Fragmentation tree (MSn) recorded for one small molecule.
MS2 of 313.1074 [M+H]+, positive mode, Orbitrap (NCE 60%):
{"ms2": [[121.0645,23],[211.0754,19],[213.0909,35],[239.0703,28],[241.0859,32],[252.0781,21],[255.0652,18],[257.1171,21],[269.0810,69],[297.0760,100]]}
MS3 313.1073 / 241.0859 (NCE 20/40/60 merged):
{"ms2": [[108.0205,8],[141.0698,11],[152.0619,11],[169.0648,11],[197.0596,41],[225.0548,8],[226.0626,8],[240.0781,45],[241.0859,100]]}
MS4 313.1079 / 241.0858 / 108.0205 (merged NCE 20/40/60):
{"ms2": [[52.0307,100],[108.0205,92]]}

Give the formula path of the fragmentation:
C18H17O5+, minus C3H4O2 gives C15H13O3+
formula: C18H16O5
smiles: COc1ccc(-c2coc3cc(OC)c(OC)cc3c2=O)cc1
name: 4',6,7-Trimethoxyisoflavone
reported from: Myroxylon peruiferum
